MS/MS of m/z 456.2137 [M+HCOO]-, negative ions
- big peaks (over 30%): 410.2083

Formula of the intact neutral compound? C23H29N3O4. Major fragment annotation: 410.2083 C23H28N3O4-. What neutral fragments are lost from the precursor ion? CH2O2 (formic acid from the adduct) to 410.2083. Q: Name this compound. ETHYL 5-(2-{[2-(5-METHOXY-1H-INDOL-3-YL)ETHYL]CARBAMOYL}ETHYL)-2,4-DIMETHYL-1H-PYRROLE-3-CARBOXYLATE. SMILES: CCOC(=O)c1c(C)[nH]c(CCC(=O)NCCc2c[nH]c3ccc(OC)cc23)c1C. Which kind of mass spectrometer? Orbitrap ID-X. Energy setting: NCE 15.
